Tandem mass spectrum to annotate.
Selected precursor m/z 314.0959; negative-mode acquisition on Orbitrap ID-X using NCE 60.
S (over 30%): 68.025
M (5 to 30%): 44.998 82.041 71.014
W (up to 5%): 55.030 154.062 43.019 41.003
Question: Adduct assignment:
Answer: [M+HCOO]-
Question: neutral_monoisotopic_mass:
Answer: 269.0976
Question: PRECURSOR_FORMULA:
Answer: C13H14F2N3O4-
Question: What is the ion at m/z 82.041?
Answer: C3H4N3-
Question: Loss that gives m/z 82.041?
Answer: C10H10F2O4
Question: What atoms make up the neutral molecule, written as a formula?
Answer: C12H13F2N3O2
Question: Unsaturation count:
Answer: 7
Question: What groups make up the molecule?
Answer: alcohol; benzene ring; aryl fluoride
Question: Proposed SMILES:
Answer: CC(O)C(O)(Cn1cncn1)c1ccc(F)cc1F
